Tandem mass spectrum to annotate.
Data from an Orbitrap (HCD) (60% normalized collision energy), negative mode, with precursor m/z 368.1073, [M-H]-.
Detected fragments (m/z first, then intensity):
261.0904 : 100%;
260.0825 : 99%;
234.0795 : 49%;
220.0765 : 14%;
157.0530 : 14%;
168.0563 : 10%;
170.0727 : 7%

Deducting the [M-H]- adduct from the precursor gives 368.1073 + 1.0073 = 369.1146 Da.
5 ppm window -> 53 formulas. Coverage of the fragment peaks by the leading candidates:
C17H21F2N3S2 +0.2 ppm, 100%
C19H19N3O3S -0.4 ppm, 100%
C17H13F2N7O -1.1 ppm, 100%
Tied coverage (C19H19N3O3S / C17H21F2N3S2). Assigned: C19H19N3O3S | -0.4 ppm | RDBE 12
Consistent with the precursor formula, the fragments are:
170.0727 C10H8N3-, loss of C9H10O3S
168.0563 C10H6N3-, loss of C9H12O3S
Match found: C19H19N3O3S / CCCOc1ccc(S(=O)(=O)Nc2cccc(-c3cccnc3)n2)cc1
